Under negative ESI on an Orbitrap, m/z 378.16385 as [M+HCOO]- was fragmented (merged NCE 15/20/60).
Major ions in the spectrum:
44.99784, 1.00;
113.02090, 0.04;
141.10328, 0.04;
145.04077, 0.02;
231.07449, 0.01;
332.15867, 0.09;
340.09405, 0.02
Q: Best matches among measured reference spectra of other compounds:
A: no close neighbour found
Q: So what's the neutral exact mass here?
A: 333.1653
Q: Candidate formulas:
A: C9H24FN5O7 (-1.0 ppm), C18H21F2N3O (+1.1 ppm), C15H22F3N3O2 (-2.3 ppm), C8H19F4N9O (+2.3 ppm), C21H20FN3 (+4.6 ppm); 16 CHNOPSFCl formulas within 5 ppm
Q: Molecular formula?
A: C18H21F2N3O
Q: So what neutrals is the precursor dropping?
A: CH2O2 (formic acid from the adduct) to 332.15867
Q: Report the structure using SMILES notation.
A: CC(C)(C)NC(=O)N1CCn2cccc2C1c1ccc(F)c(F)c1
